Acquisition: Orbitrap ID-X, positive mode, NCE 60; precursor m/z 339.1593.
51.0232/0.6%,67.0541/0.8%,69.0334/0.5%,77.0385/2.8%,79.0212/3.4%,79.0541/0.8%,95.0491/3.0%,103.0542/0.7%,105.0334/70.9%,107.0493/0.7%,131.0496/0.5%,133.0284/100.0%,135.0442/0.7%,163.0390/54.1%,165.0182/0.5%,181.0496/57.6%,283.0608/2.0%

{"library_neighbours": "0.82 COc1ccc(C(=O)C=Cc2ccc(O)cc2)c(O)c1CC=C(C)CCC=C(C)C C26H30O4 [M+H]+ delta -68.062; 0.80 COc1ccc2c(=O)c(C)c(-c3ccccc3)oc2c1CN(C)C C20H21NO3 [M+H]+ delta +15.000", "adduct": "[M+H]+", "formula": "C21H22O4", "np_class": "Shikimates and Phenylpropanoids > Flavonoids > Chalcones", "smiles": "COc1ccc(C(=O)C=Cc2ccc(O)cc2)c(O)c1CC=C(C)C", "name": "4-Hydroxyderricin", "reported_from": "Angelica keiskei, Angelica archangelica"}
